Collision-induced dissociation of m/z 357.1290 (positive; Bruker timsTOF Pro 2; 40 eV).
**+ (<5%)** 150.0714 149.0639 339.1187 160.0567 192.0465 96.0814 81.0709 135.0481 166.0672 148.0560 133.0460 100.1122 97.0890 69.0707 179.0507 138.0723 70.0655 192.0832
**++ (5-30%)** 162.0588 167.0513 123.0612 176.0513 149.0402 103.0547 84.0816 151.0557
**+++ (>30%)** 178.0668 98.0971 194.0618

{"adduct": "[M+H]+", "neutral_mass": "356.1206", "precursor_ion": "C16H22FN2O4S+", "fragments": "194.0618 C10H9FNO2+, 178.0668 C10H9FNO+, 167.0513 C9H8FO2+, 162.0588 C6H12NO2S+, 98.0971 C6H12N+", "diagnostic_ions": "84.0816 = tetrahydropyridinium (piperidine type)", "formula": "C16H21FN2O4S", "rdbe": "7", "groups": "carboxylic acid; sulfonamide; benzene ring; piperidine; aryl fluoride", "smiles": "c12c(C(=O)O)ccc(F)c1CCN(S(=O)(=O)N1CCCC(C)C1)C2"}
